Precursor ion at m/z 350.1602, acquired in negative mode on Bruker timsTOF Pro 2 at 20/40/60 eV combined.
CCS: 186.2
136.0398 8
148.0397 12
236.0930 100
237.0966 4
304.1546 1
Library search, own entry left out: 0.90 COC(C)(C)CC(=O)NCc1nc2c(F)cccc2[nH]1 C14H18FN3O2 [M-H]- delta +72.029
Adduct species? [M+HCOO]-
Candidate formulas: C17H23NO4 (-2.3 ppm), C10H23N7O2S (-4.6 ppm), C18H19N5 (-6.7 ppm); 18 CHNOPSFCl formulas within 10 ppm
Give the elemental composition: C17H23NO4
Tentative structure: CC(C)=CCOc1cccc(C(=O)NCC2(O)CCOC2)c1
